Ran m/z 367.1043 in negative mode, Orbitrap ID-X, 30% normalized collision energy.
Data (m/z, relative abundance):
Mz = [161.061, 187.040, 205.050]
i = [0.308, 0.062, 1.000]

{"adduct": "[M-H]-", "formula": "C17H20O9", "name": "Cnidioside A", "smiles": "OC1C(Oc2cc3occc3cc2CCC(=O)O)OC(CO)C(O)C1O"}
